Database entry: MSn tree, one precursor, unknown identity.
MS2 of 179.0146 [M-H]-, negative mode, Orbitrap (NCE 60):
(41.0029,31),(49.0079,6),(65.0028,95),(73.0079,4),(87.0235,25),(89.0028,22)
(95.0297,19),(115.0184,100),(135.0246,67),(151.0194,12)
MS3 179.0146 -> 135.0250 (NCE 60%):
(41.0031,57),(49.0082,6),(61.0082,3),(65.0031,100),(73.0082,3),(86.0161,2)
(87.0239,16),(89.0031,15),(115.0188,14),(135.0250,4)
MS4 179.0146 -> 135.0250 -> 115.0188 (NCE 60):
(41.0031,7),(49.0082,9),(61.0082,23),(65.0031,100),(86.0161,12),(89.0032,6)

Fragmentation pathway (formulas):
C9H4FO3- -(CO2)-> C8H4FO- -(FH)-> C8H3O-
What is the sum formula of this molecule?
C9H5FO3
What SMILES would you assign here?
O=C(O)c1coc2ccc(F)cc12
